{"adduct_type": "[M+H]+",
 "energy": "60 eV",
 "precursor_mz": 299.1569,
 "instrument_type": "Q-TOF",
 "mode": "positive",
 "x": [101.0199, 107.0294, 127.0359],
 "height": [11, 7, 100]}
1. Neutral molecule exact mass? 298.1493
2. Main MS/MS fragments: 127.0359 C7H5F2+; 107.0294 C7H4F+
3. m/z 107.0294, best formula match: C7H4F+
4. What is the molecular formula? C15H20F2N2O2
5. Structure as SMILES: O=C(NC)C1(COC)CCCN1Cc1ccc(F)c(F)c1
6. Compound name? 1-[(3,4-difluorophenyl)methyl]-2-(methoxymethyl)-N-methylpyrrolidine-2-carboxamide
